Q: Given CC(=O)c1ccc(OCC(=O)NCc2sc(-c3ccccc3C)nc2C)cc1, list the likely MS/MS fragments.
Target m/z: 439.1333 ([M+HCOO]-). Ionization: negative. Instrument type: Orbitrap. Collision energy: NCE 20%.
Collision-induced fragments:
- TALL [30-100%]: 135.044 [C8H7O2-],393.127 [C22H21N2O3S-]
- MEDIUM [5-30%]: 44.998,134.060 [C8H8NO-],258.058 [C14H12NO2S-],335.121 [C20H19N2OS-]
- SHORT [0-5%]: 59.013 [C2H3O2-],188.053 [C11H10NS-],333.106 [C20H17N2OS-],363.116 [C21H19N2O2S-]
